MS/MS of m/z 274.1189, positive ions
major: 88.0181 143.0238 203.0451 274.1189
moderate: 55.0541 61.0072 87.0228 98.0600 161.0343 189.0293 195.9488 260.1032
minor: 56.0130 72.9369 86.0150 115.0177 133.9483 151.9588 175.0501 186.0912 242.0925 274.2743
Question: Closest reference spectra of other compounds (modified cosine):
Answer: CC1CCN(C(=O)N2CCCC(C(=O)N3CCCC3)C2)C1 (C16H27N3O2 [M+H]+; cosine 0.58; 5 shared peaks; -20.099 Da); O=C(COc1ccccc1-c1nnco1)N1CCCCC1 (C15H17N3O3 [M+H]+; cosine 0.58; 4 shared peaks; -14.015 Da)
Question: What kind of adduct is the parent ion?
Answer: [M+H]+
Question: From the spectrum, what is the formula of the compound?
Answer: C14H15N3O3
Question: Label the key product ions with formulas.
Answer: 203.0451 C10H7N2O3+, 161.0343 C8H5N2O2+, 143.0238 C8H3N2O+
Question: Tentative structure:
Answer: O(C)C(=O)c1n[nH]c2ccc(C(=O)N3CCCC3)cc12
Question: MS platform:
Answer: Orbitrap ID-X, MSn scans merged into one pseudo-MS2
Question: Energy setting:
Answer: merged NCE 20/30/40/60
